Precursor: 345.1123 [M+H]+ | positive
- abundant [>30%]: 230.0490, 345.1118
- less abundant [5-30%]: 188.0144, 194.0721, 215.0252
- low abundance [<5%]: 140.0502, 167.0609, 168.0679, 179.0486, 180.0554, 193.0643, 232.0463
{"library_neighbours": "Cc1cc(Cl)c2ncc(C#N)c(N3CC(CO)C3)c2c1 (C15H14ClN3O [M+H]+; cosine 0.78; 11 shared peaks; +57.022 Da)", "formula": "C17H17ClN4O2", "smiles": "Cc1cc(Cl)c2ncc(C#N)c(NCC(=O)N3CCOCC3)c2c1", "name": "8-chloro-6-methyl-4-{[2-(morpholin-4-yl)-2-oxoethyl]amino}quinoline-3-carbonitrile", "instrument": "Bruker timsTOF Pro 2", "collision_energy": "20/40/60 eV combined"}
